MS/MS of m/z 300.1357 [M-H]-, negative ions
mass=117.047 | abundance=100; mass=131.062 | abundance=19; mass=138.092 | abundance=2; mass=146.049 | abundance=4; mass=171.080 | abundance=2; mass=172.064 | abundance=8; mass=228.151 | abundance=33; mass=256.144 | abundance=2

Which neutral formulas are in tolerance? C16H19N3O3 (+1.1 ppm), C14H16FN7 (-7.1 ppm), C9H24N3O6P (+9.0 ppm); 30 CHNOPSFCl formulas within 10 ppm
What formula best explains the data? C16H19N3O3
Molecular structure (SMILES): Cc1nc(C(=O)N2CCCC(CCC(=O)O)C2)ccc1C#N
Which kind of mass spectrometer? Bruker timsTOF Pro 2
CE: 40 eV
CCS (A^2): 172.1
